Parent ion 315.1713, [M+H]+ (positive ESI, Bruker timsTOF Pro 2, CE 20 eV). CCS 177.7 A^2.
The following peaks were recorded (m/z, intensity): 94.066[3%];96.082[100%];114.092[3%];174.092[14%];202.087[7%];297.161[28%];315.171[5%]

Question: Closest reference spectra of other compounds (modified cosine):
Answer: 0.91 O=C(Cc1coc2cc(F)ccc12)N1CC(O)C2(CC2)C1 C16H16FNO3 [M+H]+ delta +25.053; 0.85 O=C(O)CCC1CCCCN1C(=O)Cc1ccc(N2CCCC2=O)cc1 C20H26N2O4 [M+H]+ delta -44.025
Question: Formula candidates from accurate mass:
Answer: C15H23FN2O4 (-0.5 ppm), C15H29ClF2S (-2.0 ppm), C18H22N2O3 (+3.1 ppm), C12H23N6O2P (+6.4 ppm), C13H20F2N6O (-8.4 ppm); 36 CHNOPSFCl formulas within 10 ppm
Question: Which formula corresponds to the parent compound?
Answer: C18H22N2O3
Question: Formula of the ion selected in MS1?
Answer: C18H23N2O3+
Question: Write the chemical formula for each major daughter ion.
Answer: 297.161 C18H21N2O2+; 202.087 C12H12NO2+; 174.092 C11H12NO+; 96.082 C6H10N+
Question: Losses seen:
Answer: H2O (water) to 297.161
Question: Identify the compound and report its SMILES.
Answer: O=C(Cc1cccc(N2CCCC2=O)c1)N1CC(O)C2(CC2)C1
Question: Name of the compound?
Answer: 1-[3-(2-{7-hydroxy-5-azaspiro[2.4]heptan-5-yl}-2-oxoethyl)phenyl]pyrrolidin-2-one
